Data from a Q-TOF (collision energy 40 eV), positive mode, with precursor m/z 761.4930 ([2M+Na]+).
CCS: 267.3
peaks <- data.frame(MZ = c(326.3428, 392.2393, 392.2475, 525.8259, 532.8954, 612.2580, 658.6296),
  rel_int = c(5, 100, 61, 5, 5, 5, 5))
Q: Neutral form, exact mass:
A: 369.2529
Q: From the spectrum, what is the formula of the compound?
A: C21H31N5O
